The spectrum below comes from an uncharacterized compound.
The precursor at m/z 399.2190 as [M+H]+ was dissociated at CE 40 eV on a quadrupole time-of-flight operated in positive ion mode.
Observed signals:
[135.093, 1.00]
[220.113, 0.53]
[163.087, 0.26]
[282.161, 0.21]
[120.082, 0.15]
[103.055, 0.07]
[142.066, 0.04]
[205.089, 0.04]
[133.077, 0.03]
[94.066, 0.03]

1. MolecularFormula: C25H26N4O
2. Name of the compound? N-[2-(1H-indol-3-yl)-2-phenylethyl]-1-methyl-4,5,6,7-tetrahydro-1H-indazole-6-carboxamide
3. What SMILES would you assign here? Cn1ncc2c1CC(C(=O)NCC(c1ccccc1)c1c[nH]c3ccccc13)CC2
